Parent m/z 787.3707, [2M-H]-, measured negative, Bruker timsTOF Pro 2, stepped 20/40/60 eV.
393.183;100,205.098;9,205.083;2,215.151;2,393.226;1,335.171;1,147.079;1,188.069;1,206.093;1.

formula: C23H26N2O4
fragments: 393.183 C23H25N2O4-; 205.098 C11H13N2O2-
rdbe: 12
smiles: O=C(COc1ccc2c(c1)CCCC2)N1CCN(C(=O)c2ccccc2O)CC1
